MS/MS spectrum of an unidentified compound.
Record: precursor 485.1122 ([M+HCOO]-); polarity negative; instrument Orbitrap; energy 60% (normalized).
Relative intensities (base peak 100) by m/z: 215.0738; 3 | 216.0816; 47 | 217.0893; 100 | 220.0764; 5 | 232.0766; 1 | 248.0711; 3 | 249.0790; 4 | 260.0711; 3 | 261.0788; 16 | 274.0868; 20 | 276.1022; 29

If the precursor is [M+HCOO]-, then M = 485.1122 - 44.9982 = 440.1140 Da.
Accurate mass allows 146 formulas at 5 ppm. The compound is C23H21ClN2O5 (+0.2 ppm, 14 rings plus double bonds).
Proposed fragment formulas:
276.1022 C18H14NO2-, loss of C6H8ClNO5
274.0868 C18H12NO2-, loss of C6H10ClNO5
261.0788 C14H14ClN2O-, loss of C10H8O6
217.0893 C16H11N-, loss of C8H11ClNO7
216.0816 C16H10N-, loss of C8H12ClNO7
Structural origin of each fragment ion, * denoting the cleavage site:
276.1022 *Cc1c(C(*)c2ccc(C(=O)OC)cc2)[nH]c2ccccc12
274.0868 *Cc1c(C(*)c2ccc(C(=O)OC)cc2)[nH]c2ccccc12
Predicted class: Harmala alkaloids
It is RSL3, C23H21ClN2O5; SMILES string COC(=O)c1ccc(C2c3[nH]c4ccccc4c3CC(C(=O)OC)N2C(=O)CCl)cc1.
